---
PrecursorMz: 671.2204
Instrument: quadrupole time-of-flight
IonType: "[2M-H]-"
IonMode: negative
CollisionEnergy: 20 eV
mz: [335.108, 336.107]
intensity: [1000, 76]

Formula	C16H20N2O4S
